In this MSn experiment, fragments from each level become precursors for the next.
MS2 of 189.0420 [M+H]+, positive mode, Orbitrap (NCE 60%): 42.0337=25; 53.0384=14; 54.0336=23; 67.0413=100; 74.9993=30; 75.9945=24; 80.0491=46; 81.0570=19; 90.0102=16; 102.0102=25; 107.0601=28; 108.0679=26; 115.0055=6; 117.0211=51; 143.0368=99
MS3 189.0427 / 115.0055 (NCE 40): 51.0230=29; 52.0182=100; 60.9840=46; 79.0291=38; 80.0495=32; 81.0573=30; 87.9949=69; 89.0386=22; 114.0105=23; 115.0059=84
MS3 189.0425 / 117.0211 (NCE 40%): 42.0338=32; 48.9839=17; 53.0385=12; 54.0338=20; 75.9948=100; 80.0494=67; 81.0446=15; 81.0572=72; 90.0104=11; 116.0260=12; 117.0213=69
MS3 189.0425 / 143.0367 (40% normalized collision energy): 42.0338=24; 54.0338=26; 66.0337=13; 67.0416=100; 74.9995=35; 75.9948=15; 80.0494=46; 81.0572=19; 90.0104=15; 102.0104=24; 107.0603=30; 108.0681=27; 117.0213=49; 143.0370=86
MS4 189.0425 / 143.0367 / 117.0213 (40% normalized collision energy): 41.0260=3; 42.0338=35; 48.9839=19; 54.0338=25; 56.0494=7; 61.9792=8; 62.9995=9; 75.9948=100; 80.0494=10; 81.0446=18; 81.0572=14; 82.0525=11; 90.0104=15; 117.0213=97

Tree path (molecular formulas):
C7H10ClN2O2+, minus C3H6O2 gives C4H4ClN2+
C7H10ClN2O2+, minus C3H4O2 gives C4H6ClN2+
C7H10ClN2O2+, minus CH2O2 gives C6H8ClN2+, minus C2H2 gives C4H6ClN2+
Q: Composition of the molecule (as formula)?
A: C7H9ClN2O2
Q: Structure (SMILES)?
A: c1nn(C(C)C(=O)O)c(C)c1Cl
Q: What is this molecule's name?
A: 2-(4-chloro-5-methyl-1H-pyrazol-1-yl)propanoic acid
